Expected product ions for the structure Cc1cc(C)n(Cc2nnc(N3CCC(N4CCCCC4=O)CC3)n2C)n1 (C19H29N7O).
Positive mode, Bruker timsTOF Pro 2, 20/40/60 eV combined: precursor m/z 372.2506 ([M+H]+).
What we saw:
m/z: 109.077 | I: 55 | id: C6H9N2+; m/z: 110.097 | I: 44 | id: C7H12N+; m/z: 138.092 | I: 177 | id: C8H12NO+; m/z: 165.139 | I: 136 | id: C10H17N2+; m/z: 166.123 | I: 195 | id: C10H16NO+; m/z: 193.134 | I: 50; m/z: 276.182 | I: 1000 | id: C14H22N5O+; m/z: 372.251 | I: 346 | id: C19H30N7O+
Ion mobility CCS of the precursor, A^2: 193.9
